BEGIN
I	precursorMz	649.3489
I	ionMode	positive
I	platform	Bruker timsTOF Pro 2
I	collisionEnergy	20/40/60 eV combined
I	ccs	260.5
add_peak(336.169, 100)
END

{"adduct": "[2M+Na]+", "formula": "C18H23N3O2", "fragments": "336.169 C18H23N3NaO2+", "rdbe": "9"}
